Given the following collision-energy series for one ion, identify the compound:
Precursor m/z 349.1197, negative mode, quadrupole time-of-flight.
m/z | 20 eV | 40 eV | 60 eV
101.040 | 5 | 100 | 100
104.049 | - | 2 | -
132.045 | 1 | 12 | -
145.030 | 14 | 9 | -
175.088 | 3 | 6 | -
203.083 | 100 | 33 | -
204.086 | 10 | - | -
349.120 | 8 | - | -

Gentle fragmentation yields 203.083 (C11H11N2O2-) as the main ion, while stronger fragmentation makes 101.040 (C8H5-) the main ion.
{"adduct": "[M-H]-", "formula": "C20H18N2O4", "smiles": "CCNC(=O)c1cccc(CNC(=O)c2cc3ccccc3c(=O)o2)c1", "name": "N-{[3-(ethylcarbamoyl)phenyl]methyl}-1-oxo-1H-isochromene-3-carboxamide"}
